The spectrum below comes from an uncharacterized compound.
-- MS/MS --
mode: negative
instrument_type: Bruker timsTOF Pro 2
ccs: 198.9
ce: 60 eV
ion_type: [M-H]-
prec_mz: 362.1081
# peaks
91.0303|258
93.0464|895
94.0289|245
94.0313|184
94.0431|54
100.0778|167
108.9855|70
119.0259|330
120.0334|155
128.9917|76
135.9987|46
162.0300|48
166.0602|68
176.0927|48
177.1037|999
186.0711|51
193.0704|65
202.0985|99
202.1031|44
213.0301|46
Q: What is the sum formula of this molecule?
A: C18H19ClFN3O2
Q: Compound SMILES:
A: CC(C)(C)C(=O)Nc1ccc(C(=O)NCc2ccc(Cl)cc2F)cn1
